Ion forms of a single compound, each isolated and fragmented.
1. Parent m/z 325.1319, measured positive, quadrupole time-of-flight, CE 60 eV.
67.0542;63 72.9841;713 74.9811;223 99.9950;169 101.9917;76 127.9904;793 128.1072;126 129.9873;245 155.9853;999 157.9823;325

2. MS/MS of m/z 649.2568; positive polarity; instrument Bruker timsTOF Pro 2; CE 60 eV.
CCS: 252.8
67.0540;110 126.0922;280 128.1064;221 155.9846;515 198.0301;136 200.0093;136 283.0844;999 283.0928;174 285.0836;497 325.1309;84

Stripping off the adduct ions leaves 324.1246 from 325.1319 as [M+H]+; 324.1248 from 649.2568 as [2M+H]+.
1. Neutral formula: C16H21ClN2O3
2. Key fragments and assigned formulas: from the [M+H]+ precursor, 155.9853 C6H3ClNO2+, 128.1072 C7H14NO+, 127.9904 C5H3ClNO+, 99.9950 C4H3ClN+, 67.0542 C5H7+
3. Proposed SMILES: CC(C)Oc1ncc(C(=O)N2CCOC3CCCC32)cc1Cl
